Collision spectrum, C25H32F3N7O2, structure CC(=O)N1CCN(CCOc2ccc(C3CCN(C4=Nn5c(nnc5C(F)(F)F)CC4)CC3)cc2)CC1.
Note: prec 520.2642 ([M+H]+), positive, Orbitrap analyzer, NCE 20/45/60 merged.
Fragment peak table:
56.0493,17 [C3H6N+]
70.0649,20 [C4H8N+]
99.0915,17 [C5H11N2+]
112.0755,48 [C6H10NO+]
113.1072,100 [C6H13N2+]
141.1023,17 [C7H13N2O+]
155.1179,52 [C8H15N2O+]
520.2639,22 [C25H33F3N7O2+]
